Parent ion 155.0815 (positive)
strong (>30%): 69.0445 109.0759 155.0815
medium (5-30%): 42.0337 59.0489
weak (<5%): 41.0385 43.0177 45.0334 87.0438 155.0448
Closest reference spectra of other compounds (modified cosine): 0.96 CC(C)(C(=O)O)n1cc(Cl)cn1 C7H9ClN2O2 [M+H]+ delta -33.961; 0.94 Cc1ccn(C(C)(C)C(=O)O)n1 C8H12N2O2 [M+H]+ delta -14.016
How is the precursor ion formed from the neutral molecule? [M+H]+
State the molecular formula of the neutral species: C7H10N2O2
Assign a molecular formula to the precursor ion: C7H11N2O2+
What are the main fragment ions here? 109.0759 C6H9N2+, 69.0445 C3H5N2+, 59.0489 C3H7O+
Name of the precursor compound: 2-methyl-2-(1H-pyrazol-1-yl)propanoic acid
Q: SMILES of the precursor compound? CC(C)(C(=O)O)n1cccn1
Which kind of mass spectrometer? Orbitrap ID-X
Collision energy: NCE 15/20/30/60 merged
